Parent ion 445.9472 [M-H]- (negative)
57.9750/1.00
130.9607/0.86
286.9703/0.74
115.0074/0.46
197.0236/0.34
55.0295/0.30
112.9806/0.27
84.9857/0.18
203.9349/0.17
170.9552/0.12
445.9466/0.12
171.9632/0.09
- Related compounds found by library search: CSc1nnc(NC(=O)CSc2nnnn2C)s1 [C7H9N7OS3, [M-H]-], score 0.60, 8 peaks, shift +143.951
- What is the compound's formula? C13H11Cl2N7OS3
- Assign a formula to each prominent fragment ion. 57.9750 CNS-
- Report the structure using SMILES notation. Cn1nnnc1SCC(=O)Nc1nnc(SCc2ccc(Cl)c(Cl)c2)s1
- Instrument: Orbitrap ID-X
- Energy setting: NCE 20/30/60 merged
